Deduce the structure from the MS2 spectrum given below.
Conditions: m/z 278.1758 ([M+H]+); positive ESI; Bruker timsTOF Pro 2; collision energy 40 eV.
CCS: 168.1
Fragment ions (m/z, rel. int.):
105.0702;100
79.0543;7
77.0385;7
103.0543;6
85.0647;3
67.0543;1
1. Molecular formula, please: C16H23NO3
2. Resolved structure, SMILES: Cc1ccccc1CNC(=O)C(C)OCC1CCCO1
3. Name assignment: N-[(2-methylphenyl)methyl]-2-[(oxolan-2-yl)methoxy]propanamide
